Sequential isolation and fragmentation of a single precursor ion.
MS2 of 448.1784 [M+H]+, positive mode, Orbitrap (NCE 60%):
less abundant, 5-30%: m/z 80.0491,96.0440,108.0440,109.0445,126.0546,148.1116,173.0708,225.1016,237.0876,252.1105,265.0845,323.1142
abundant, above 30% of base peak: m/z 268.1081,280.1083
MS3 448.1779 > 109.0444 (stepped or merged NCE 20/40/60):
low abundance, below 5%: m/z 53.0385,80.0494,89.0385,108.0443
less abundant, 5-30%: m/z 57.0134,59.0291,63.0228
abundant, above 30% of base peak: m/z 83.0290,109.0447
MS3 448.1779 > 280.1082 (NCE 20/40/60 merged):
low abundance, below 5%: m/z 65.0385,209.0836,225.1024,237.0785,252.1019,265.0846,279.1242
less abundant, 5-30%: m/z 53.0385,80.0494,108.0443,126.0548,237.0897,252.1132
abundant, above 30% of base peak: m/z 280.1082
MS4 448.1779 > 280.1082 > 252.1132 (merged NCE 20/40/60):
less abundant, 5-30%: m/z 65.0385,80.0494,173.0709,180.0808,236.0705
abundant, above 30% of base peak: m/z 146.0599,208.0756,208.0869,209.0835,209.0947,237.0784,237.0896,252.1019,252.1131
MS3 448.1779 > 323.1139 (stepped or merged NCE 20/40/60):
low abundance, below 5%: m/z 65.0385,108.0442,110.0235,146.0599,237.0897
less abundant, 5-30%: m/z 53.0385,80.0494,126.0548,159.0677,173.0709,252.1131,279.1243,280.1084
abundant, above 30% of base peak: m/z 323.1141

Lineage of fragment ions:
C24H23FN5O3+ -(C17H17N5O3)-> C7H6F+
C24H23FN5O3+ -(C8H9FN2O)-> C16H14N3O2+ -(CO)-> C15H14N3O+
C24H23FN5O3+ -(C7H8FN)-> C17H15N4O3+
Formula: C24H22FN5O3
Smiles: COc1ccc(-c2cc3nc4c(c(=O)n3[nH]2)CN(C(=O)NCc2cccc(F)c2)CC4)cc1
